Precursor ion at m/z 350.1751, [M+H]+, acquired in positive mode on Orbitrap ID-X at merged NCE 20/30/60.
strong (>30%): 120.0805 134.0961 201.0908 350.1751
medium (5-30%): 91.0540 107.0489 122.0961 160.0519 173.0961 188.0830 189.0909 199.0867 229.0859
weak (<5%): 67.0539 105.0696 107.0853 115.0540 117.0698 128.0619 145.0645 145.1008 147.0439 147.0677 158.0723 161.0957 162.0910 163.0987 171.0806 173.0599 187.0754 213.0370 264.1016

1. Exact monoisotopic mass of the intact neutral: 349.1678
2. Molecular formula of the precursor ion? C22H24NO3+
3. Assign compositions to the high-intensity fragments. 229.0859 C14H13O3+, 201.0908 C13H13O2+, 189.0909 C12H13O2+, 188.0830 C12H12O2+, 173.0961 C12H13O+, 160.0519 C10H8O2+, 134.0961 C9H12N+, 120.0805 C8H10N+
4. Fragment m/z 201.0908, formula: C13H13O2+
5. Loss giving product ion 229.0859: C8H11N
6. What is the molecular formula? C22H23NO3
7. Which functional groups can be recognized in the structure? amide, benzene ring, furan
8. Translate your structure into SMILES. Cc1ccc(C)c(NC(=O)COc2ccc3oc4c(c3c2)CCCC4)c1
9. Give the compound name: N-(2,5-dimethylphenyl)-2-(6,7,8,9-tetrahydrodibenzo[b,d]furan-2-yloxy)acetamide
